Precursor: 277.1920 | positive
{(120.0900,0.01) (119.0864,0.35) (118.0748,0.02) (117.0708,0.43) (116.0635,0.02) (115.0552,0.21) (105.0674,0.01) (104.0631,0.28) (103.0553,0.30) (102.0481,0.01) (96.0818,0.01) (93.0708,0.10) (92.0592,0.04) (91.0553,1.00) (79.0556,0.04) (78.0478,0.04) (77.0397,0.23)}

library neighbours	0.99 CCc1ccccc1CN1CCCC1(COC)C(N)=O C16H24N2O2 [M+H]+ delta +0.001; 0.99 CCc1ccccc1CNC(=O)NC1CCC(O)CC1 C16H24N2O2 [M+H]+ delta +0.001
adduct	[M+H]+
neutral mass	276.1838
candidate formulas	C9H24N8S (+0.9 ppm), C14H29O3P (-2.6 ppm), C16H24N2O2 (+3.4 ppm), C11H25ClN6 (+6.5 ppm), C11H22F2N6 (-9.7 ppm); 9 CHNOPSFCl formulas within 10 ppm
formula	C16H24N2O2
diagnostic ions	91.0553 = benzyl/tropylium; 77.0397 = phenyl
rdbe	6
groups	amide, alcohol, tertiary amine, benzene ring, piperidine
smiles	CCc1ccccc1CN1CCCC(O)(CC(N)=O)C1
instrument	Bruker timsTOF Pro 2
collision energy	60 eV
ccs	164.9
